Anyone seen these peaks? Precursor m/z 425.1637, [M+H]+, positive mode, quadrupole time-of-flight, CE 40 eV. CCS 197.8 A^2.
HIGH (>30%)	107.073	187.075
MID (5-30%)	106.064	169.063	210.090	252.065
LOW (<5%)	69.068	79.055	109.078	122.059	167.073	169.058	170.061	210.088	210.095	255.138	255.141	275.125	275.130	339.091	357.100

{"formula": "C22H24N4O3S", "smiles": "CC(C1CC1)n1nccc1NC(=O)c1cccc(S(=O)(=O)N(C)c2ccccc2)c1", "name": "N-[1-(1-cyclopropylethyl)-1H-pyrazol-5-yl]-3-[methyl(phenyl)sulfamoyl]benzamide"}
